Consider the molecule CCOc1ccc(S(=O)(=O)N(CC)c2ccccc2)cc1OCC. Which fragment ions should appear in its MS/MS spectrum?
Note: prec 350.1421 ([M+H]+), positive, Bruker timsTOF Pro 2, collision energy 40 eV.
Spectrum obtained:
106.065 | 999 (C7H8N+); 121.089 | 427 (C8H11N+); 165.091 | 83 (C10H13O2+); 120.081 | 71 (C8H10N+); 125.024 | 59; 109.065 | 49 (C7H9O+); 91.055 | 40 (C7H7+); 79.055 | 28 (C6H7+); 77.039 | 26 (C6H5+)
CCS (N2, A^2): 178.5
